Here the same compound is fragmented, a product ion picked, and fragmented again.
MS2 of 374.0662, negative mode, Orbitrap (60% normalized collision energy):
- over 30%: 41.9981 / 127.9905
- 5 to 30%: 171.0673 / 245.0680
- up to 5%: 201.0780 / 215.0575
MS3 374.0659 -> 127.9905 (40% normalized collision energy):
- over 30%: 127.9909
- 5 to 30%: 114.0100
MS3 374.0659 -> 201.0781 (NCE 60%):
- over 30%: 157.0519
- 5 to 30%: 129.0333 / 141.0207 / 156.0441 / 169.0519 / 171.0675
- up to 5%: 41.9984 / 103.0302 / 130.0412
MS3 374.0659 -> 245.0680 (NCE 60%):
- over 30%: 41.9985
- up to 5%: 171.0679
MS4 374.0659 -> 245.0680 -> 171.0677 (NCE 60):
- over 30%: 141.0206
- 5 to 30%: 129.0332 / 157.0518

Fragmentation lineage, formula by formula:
C16H13ClN5O4- -(C11H10N4O3)-> C5H3ClNO-
C16H13ClN5O4- -(C6H4ClNO3)-> C10H9N4O-
C16H13ClN5O4- -(C5H4ClNO)-> C11H9N4O3-
1. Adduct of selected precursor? [M-H]-
2. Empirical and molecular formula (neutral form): C16H14ClN5O4
3. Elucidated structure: Cn1c(=O)[nH]c(=O)c2cc(C(=O)NCCOc3ncccc3Cl)cnc21
